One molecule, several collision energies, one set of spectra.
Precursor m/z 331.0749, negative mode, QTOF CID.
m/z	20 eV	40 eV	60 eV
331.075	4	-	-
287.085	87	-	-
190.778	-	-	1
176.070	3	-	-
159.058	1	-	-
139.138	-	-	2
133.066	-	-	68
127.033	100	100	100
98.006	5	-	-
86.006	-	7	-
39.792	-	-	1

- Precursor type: [M-H]-
- What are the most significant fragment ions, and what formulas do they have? 287.085 C15H15N2O2S-; 133.066 C9H9O-; 127.033 C5H7N2S-
- Which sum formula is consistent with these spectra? C16H16N2O4S
- Top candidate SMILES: O=C(O)c1csc(CCNC(=O)C2CCOc3ccccc32)n1
- Exam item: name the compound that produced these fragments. 2-{2-[(3,4-dihydro-2H-1-benzopyran-4-yl)formamido]ethyl}-1,3-thiazole-4-carboxylic acid
